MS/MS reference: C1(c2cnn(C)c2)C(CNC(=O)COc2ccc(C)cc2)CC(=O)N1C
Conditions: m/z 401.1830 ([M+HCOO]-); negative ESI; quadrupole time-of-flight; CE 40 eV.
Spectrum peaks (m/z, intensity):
m/z (Th):
355.1883 297.1737 297.1704 190.0981 178.0983 161.0711 121.0780 118.0490 117.0450 108.0464 107.0494 91.0303
intensity:
89 55 147 115 1000 104 66 64 82 65 428 66
assignment:
- [C17H21N4O-] - [C10H12N3O-] [C9H12N3O-] [C9H9N2O-] [C7H9N2-] - [C7H5N2-] [C6H6NO-] [C7H7O-] [C5H3N2-]
CCS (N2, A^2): 194.8
